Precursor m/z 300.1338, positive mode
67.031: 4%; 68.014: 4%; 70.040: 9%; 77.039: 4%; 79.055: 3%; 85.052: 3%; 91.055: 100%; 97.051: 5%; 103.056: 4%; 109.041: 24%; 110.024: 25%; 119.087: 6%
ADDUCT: [M+H]+
FORMULA: C16H17N3O3
FRAGMENTS: 110.024 C5H4NO2+; 109.041 C5H5N2O+; 91.055 C7H7+
DIAGNOSTIC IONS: 91.055 = benzyl/tropylium; 77.039 = phenyl
SMILES: Cc1ccccc1C1C(=O)NCCN1C(=O)c1ncoc1C
INSTRUMENT: Bruker timsTOF Pro 2
COLLISION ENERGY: 60 eV
CCS: 247.9
